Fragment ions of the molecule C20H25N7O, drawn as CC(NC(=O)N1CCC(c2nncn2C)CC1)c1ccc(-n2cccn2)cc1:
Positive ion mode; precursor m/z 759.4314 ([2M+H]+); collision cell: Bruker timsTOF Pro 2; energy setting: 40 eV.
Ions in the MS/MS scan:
167.129:3;
171.092:11;
193.109:12;
210.136:100;
380.219:51
